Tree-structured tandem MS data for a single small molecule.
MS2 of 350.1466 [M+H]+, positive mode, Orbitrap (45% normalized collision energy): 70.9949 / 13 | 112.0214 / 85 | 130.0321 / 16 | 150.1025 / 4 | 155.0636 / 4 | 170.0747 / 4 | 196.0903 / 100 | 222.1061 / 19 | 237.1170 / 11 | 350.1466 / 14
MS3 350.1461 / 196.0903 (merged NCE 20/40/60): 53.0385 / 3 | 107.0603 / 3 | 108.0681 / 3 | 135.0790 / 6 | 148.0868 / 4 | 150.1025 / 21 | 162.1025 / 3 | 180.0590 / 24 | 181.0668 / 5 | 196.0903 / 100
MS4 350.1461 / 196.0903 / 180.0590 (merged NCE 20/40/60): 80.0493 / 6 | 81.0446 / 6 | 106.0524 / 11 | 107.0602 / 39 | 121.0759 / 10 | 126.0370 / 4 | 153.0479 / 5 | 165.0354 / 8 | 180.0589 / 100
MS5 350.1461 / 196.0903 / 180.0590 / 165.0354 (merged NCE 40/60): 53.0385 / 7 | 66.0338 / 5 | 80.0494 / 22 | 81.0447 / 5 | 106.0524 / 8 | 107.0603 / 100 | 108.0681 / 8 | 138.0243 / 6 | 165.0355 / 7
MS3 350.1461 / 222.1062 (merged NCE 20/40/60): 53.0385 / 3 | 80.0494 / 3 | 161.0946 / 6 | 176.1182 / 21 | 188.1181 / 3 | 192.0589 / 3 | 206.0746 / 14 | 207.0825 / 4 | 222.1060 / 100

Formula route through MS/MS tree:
C16H24N5S2+, minus C7H10N2S gives C9H14N3S+, minus CH4 gives C8H10N3S+, minus CH3 gives C7H7N3S+
C16H24N5S2+, minus C5H8N2S gives C11H16N3S+
FORMULA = C16H23N5S2
SMILES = CCc1cc(N2CCN(Cc3csc(C)n3)CC2)nc(SC)n1
